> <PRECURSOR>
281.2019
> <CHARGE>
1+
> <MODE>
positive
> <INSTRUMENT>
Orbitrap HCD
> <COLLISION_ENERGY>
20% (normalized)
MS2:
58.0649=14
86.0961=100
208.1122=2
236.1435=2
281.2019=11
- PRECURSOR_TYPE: [M+H]+
- Assigned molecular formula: C19H24N2
- Compound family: Dibenzazepines
- Name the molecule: imipramine
- Structural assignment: CN(C)CCCN1c2ccccc2CCc2ccccc21
